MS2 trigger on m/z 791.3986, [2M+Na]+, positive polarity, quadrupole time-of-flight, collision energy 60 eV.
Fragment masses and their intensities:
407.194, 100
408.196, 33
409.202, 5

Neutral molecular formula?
C22H28N2O4
Which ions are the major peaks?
407.194 C22H28N2NaO4+
